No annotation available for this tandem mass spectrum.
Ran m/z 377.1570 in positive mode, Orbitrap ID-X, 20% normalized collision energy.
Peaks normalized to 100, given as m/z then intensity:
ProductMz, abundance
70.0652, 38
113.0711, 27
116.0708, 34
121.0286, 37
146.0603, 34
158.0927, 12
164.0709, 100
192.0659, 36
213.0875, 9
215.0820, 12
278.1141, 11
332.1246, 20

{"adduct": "[M+H]+", "fragments": "213.0875 C9H13N2O4+, 158.0927 C6H12N3O2+, 116.0708 C5H10NO2+, 113.0711 C5H9N2O+, 70.0652 C4H8N+", "formula": "C16H20N6O5", "rdbe": "10", "smiles": "CC(C(=O)NC(CCCNC(N)=O)C(=O)O)n1nnc2ccccc2c1=O"}
